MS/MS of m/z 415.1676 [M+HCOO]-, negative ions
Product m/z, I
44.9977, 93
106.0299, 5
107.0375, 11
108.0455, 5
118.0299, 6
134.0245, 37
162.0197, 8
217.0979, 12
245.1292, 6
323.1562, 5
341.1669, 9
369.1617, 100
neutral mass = 370.1693
formula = C21H23FN2O3
precursor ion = C22H24FN2O5-
fragments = 369.1617 C21H22FN2O3-, 217.0979 C12H13N2O2-, 134.0245 C7H4NO2-, 107.0375 C6H5NO-, 44.9977 CHO2-
neutral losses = CH2O2 (formic acid from the adduct) to 369.1617
smiles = CC(c1ccccc1F)N1CCC(C(=O)Nc2ccc3c(c2)OCO3)CC1
instrument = Orbitrap ID-X, MSn scans merged into one pseudo-MS2
collision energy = stepped or merged NCE 15/20/40/60
